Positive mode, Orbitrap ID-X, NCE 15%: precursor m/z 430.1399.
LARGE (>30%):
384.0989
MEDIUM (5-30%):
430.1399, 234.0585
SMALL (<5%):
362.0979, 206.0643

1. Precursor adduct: [M+H]+
2. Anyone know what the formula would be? C19H22F3N3O3S
3. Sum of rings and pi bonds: 9
4. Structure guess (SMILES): CCOC(=O)c1c(NC(=O)Cn2nc(C(F)(F)F)cc2C)sc2c1CCC(C)C2
